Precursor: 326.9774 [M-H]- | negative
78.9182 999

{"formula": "C15H9BrN2O2", "diagnostic_ions": "78.9182 = bromide", "smiles": "O=C(O)c1cc(-c2ccccn2)nc2ccc(Br)cc12", "instrument": "Orbitrap ID-X", "collision_energy": "60% (normalized)"}
